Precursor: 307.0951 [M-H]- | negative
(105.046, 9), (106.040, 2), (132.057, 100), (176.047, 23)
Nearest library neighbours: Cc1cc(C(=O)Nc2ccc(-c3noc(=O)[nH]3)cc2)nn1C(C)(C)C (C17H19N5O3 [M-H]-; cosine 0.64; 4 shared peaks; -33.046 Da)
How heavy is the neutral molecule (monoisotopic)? 308.1022
Candidate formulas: C15H12N6O2 (+0.7 ppm), C9H18Cl2N8 (-2.5 ppm), C14H25ClOS2 (-3.8 ppm), C10H12F4N6O (+4.9 ppm); 54 CHNOPSFCl formulas within 10 ppm
Chemical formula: C15H12N6O2
Mass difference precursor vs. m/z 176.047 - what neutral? C7H5N3
Which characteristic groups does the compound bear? ester; benzene ring; pyridine; imidazole
Annotated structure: Cn1cnc2cc(C(=O)OCc3ccc4[nH]nnc4c3)cnc21
Instrument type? Bruker timsTOF Pro 2
Energy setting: 40 eV
CCS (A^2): 194.2
